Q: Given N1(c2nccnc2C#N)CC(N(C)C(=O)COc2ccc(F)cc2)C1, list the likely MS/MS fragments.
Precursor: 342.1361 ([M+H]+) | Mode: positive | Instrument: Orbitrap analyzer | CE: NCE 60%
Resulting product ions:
Mz 42.0337 Int 3 C2H4N+, Mz 56.0492 Int 3 C3H6N+, Mz 69.0569 Int 3 C4H7N+, Mz 70.0648 Int 29 C4H8N+, Mz 98.0596 Int 100 C5H8NO+, Mz 111.0674 Int 3, Mz 125.0391 Int 2, Mz 132.0551 Int 2 C7H6N3+, Mz 145.0504 Int 4 C7H5N4+, Mz 159.0663 Int 14 C8H7N4+
